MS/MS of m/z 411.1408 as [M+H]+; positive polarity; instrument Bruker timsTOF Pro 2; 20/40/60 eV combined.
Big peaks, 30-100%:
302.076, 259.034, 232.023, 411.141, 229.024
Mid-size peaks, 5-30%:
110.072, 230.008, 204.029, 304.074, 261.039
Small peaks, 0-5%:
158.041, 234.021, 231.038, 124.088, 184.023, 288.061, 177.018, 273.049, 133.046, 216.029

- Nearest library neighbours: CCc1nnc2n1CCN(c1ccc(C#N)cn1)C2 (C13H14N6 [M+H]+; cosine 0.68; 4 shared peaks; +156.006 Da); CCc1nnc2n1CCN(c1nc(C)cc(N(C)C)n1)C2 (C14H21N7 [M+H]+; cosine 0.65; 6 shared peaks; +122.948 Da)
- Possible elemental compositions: C11H28ClFN6O3S2 (-0.4 ppm), C20H19FN6OS (+2.5 ppm), C10H23ClF3N8O2P (+3.2 ppm), C14H21ClF6N4O (+6.6 ppm), C14H23F5N2O4S (+8.9 ppm); 196 CHNOPSFCl formulas within 10 ppm
- What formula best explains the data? C20H19FN6OS
- Which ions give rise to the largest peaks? 302.076 C15H13FN3OS+, 259.034 C13H8FN2OS+, 231.038 C12H8FN2S+, 230.008 C12H5FNOS+, 229.024 C12H6FN2S+
- Suggested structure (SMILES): CN(Cc1nc2cc(-c3ccc(F)cc3)sc2c(=O)[nH]1)Cc1nnc2n1CCC2
